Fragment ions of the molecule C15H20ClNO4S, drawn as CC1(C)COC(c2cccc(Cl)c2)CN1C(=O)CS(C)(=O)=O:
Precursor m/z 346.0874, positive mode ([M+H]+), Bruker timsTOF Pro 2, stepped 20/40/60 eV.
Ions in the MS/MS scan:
78.985 (7), 91.055 (9), 117.071 (6), 118.066 (34), 119.074 (52), 154.042 (100), 177.036 (12), 274.031 (31)
